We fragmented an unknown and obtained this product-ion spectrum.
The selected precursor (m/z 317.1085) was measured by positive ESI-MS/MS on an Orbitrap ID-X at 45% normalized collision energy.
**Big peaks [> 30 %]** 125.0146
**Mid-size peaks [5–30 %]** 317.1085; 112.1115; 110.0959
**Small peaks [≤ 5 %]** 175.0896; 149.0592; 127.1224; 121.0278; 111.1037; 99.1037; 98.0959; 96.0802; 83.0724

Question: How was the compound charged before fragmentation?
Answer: [M+H]+
Question: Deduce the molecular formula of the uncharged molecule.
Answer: C14H21ClN2O2S
Question: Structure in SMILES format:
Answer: C1CN(C)CCC1CNS(=O)(=O)Cc1ccccc1Cl
